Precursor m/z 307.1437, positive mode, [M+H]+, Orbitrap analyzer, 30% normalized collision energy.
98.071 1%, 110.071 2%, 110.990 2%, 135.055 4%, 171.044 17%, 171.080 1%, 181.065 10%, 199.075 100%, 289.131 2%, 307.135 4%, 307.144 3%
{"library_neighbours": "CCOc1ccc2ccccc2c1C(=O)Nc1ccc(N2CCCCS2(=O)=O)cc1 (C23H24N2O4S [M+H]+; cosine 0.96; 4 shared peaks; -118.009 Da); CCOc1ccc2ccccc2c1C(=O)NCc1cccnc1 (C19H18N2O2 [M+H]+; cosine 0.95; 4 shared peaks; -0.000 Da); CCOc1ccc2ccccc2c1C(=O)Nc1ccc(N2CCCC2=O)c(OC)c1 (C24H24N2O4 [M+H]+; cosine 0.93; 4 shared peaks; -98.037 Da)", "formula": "C19H18N2O2", "fragments": "199.075 C13H11O2+; 181.065 C13H9O+; 171.044 C11H7O2+; 135.055 C7H7N2O+", "smiles": "CCOc1ccc2ccccc2c1C(=O)Nc1cc(C)ccn1", "name": "2-ethoxy-N-(4-methyl-2-pyridinyl)-1-naphthamide"}
